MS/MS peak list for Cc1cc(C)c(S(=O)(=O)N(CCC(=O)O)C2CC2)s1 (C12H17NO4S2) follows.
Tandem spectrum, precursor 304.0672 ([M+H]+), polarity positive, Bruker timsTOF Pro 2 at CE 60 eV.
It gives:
strong (>30%): 99.027 [C5H7S+] 77.039 78.047 97.011 [C5H5S+] 111.027 [C6H7S+] 67.055 [C5H7+] 127.022 84.081 [C5H10N+]
